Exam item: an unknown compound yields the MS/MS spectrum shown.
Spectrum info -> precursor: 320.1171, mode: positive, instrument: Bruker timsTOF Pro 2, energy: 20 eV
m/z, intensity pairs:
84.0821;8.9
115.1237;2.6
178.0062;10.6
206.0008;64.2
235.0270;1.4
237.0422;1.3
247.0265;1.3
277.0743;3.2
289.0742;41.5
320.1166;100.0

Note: [M+H]+ assumed; M = 320.1171 - 1.0073 = 319.1098 Da.
Formula: C16H18ClN3O2, +3.4 ppm, RDBE 9 (one of 52 candidates at 10 ppm).
Diagnostic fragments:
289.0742 C15H14ClN2O2+, loss of methylamine (CH5N)
277.0743 C14H14ClN2O2+, loss of C2H5N
206.0008 C10H5ClNO2+, loss of C6H14N2
178.0062 C9H5ClNO+, loss of C7H14N2O
84.0821 C5H10N+, loss of C11H9ClN2O2; tetrahydropyridinium (piperidine type)
Spectrum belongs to 1-[3-(4-chlorophenyl)-1,2-oxazole-4-carbonyl]-N-methylpiperidin-4-amine (C16H18ClN3O2); structure given as CNC1CCN(C(=O)c2conc2-c2ccc(Cl)cc2)CC1.
